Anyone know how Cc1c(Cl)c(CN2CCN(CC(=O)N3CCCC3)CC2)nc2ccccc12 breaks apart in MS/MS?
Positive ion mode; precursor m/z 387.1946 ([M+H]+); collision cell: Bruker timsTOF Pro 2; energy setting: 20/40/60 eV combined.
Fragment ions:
97.076:18[C5H9N2+] 98.084:29[C5H10N2+] 111.092:25[C6H11N2+] 154.066:12[C11H8N+] 178.042:8[C10H9ClN+] 190.042:14[C11H9ClN+] 231.068:11[C13H12ClN2+] 233.080:14 245.084:8[C14H14ClN2+] 288.126:24[C16H19ClN3+] 387.195:100[C21H28ClN4O+]
CCS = 196.6
